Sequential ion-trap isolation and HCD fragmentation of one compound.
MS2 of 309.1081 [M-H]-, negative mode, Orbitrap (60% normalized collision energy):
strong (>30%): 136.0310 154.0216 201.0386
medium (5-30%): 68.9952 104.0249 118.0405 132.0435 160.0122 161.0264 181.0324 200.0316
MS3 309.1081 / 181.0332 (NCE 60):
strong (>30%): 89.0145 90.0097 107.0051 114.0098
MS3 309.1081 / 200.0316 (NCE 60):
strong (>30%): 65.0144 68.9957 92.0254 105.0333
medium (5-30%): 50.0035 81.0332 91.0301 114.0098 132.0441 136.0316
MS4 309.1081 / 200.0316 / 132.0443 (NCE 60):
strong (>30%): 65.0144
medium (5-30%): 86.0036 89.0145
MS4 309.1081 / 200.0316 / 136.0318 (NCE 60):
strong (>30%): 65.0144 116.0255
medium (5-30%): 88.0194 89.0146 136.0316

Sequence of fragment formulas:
C13H12F3N6-, minus C6H9FN2 gives C7H3F2N4-
Formula	C13H13F3N6
Smiles	Cn1cc(CCNc2nccn3nc(C(F)(F)F)cc23)cn1
